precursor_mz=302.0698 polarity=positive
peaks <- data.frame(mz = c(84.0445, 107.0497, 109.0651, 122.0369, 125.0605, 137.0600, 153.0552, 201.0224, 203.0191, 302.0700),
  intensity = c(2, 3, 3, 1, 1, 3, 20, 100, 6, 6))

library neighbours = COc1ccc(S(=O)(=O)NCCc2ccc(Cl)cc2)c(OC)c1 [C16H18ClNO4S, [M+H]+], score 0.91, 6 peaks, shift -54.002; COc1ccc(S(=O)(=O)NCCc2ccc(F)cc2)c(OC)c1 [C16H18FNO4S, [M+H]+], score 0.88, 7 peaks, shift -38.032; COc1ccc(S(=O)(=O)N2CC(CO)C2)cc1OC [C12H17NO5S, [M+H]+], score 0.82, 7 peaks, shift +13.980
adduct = [M+H]+
candidate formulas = C12H13ClFN3O3 (-1.4 ppm), C12H15NO6S (+1.7 ppm), C14H12N3O3P (+3.0 ppm), C7H17Cl2N7S (-6.0 ppm), C8H17ClFN5S2 (+9.1 ppm); 49 CHNOPSFCl formulas within 10 ppm
formula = C12H15NO6S
precursor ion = C12H16NO6S+
fragments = 201.0224 C8H9O4S+, 109.0651 C7H9O+
rdbe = 6
smiles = COc1ccc(S(=O)(=O)N2CC(C(=O)O)C2)c(OC)c1
instrument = Bruker timsTOF Pro 2
collision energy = 20 eV
ccs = 161.5
